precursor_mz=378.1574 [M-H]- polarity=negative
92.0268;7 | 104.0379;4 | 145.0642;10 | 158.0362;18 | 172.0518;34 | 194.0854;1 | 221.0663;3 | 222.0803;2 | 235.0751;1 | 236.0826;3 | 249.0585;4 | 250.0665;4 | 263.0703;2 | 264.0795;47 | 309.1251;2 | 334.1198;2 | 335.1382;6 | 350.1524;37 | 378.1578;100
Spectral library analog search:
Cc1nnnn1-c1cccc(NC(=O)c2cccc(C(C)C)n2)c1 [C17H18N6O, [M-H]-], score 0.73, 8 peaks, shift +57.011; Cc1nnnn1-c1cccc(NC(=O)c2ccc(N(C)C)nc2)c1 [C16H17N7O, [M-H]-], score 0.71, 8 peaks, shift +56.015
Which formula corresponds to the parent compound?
C20H21N5O3
Label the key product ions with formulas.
145.0642 C10H9O-
Functional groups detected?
amide, benzene ring
SMILES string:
Cc1nnnn1-c1cccc(NC(=O)c2cccc(OCC3CCCO3)c2)c1
Instrument:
Bruker timsTOF Pro 2
Energy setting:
stepped 20/40/60 eV
Collision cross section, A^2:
202.5
